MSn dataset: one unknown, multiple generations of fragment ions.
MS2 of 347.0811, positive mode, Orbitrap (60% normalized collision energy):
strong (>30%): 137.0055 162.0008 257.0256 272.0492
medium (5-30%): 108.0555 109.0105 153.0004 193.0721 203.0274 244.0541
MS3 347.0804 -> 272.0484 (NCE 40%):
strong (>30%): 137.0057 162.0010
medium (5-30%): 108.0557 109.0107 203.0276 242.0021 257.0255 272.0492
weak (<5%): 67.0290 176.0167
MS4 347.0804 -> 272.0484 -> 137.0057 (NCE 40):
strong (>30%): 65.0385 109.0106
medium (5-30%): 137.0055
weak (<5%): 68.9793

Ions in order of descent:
C15H15N4O4S+ -(C2H5NO2)-> C13H10N3O2S+ -(C6H5N3O)-> C7H5OS+
{"adduct": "[M+H]+", "formula": "C15H14N4O4S", "smiles": "c12nc(Sc3ccccc3C(=O)O)n(C)c1n(C)c(=O)n(C)c2=O"}
